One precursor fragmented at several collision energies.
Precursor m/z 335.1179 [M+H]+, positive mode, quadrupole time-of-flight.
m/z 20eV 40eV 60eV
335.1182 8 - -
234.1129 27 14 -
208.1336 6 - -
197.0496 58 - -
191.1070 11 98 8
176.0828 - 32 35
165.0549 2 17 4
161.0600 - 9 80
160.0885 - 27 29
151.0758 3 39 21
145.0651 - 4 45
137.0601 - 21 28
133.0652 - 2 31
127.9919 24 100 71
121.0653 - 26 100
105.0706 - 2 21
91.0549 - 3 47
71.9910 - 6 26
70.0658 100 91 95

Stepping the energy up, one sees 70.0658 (C4H8N+) lose its lead to 121.0653 (C8H9O+).
Question: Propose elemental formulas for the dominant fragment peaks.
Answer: 234.1129 C13H16NO3+; 197.0496 C7H9N4OS+; 191.1070 C12H15O2+; 161.0600 C10H9O2+; 151.0758 C9H11O2+; 145.0651 C10H9O+; 137.0601 C8H9O2+; 133.0652 C9H9O+
Question: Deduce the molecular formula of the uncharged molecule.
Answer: C15H18N4O3S
Question: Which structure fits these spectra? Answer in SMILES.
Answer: COc1ccc(C2CCCN2C(=O)Nc2cnns2)c(OC)c1
Question: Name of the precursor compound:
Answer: 2-(2,4-dimethoxyphenyl)-N-(1,2,3-thiadiazol-5-yl)pyrrolidine-1-carboxamide
